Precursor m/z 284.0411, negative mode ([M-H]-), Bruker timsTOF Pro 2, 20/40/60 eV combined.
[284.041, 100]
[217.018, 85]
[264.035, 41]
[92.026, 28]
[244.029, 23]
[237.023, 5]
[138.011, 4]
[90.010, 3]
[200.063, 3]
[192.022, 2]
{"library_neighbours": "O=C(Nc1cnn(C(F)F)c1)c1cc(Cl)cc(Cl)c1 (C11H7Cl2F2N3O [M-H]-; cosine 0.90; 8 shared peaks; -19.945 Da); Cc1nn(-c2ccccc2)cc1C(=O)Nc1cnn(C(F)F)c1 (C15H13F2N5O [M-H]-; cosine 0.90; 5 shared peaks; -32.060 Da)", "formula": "C12H10ClF2N3O", "fragments": "264.035 C12H8ClFN3O-; 244.029 C12H7ClN3O-; 237.023 C11H7ClFN2O-; 217.018 C11H6ClN2O-; 138.011 C5HFN3O-", "groups": "amide, benzene ring, pyrazole, aryl chloride", "smiles": "FC(F)n1cc(NC(=O)c2ccc(C)c(Cl)c2)cn1", "name": "3-chloro-N-[1-(difluoromethyl)-1H-pyrazol-4-yl]-4-methylbenzamide"}
